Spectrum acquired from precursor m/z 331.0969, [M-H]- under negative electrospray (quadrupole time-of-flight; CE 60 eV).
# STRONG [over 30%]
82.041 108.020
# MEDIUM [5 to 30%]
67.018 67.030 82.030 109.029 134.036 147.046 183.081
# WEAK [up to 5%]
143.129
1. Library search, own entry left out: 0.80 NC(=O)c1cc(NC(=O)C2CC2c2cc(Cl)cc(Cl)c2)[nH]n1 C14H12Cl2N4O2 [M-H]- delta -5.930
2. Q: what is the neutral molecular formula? C16H17ClN4O2
3. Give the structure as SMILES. Cc1ccc(C(=O)N2CCC(C(=O)Nc3cn[nH]c3)C2)c(Cl)c1
4. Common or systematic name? 1-(2-chloro-4-methylbenzoyl)-N-(1H-pyrazol-4-yl)pyrrolidine-3-carboxamide
